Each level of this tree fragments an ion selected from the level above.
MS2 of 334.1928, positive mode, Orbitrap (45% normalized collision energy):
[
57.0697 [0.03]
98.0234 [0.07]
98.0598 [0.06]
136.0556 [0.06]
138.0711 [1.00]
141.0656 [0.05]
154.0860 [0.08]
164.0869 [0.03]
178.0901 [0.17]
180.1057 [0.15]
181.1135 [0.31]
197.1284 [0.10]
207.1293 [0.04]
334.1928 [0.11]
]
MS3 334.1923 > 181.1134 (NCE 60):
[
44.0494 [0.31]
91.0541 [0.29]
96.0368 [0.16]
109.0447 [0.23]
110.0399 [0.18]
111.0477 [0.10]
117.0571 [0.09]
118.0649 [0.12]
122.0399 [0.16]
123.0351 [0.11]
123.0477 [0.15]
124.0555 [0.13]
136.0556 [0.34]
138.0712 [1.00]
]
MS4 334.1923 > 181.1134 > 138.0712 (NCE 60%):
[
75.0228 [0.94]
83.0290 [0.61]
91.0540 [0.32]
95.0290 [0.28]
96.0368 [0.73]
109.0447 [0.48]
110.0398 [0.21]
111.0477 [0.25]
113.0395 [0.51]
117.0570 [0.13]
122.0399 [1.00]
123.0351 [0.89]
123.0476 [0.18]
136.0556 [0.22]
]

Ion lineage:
C18H25FN3O2+ -(C8H11NO2)-> C10H14FN2+ -(C2H5N)-> C8H9FN+
Q: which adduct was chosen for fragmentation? [M+H]+
Composition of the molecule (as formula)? C18H24FN3O2
Canonical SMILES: CC(C)CN1C(=O)CC(N2CCN(c3ccc(F)cc3)CC2)C1=O
